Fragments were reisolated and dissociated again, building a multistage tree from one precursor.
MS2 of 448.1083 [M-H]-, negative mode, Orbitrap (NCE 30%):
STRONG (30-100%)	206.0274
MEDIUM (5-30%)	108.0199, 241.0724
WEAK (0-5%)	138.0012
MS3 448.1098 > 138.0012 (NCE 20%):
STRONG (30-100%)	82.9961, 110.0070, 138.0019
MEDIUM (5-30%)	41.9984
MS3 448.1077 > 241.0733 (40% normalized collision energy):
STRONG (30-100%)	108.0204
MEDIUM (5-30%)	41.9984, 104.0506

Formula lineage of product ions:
C22H18N5O4S- -(C16H14N4O3)-> C6H4NOS-
C22H18N5O4S- -(C10H9NO2S)-> C12H9N4O2-
Neutral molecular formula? C22H19N5O4S. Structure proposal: Cc1cc(NC(=O)c2ccco2)sc1C(=O)NC(C(=O)Nc1cn[nH]c1)c1ccccc1.
